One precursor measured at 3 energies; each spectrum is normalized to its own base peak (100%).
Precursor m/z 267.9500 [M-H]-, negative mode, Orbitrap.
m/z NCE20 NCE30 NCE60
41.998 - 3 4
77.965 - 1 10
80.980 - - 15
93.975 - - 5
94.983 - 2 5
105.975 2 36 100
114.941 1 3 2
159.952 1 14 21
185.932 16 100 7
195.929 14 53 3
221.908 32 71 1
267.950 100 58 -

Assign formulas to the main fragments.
221.908 C5HClNO3S2-, 195.929 C4H3ClNO2S2-, 185.932 C5NO3S2-, 159.952 C4H2NO2S2-, 80.980 C4HS-
Which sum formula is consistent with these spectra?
C7H8ClNO4S2
SMILES:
CCOC(=O)NS(=O)(=O)c1ccc(Cl)s1
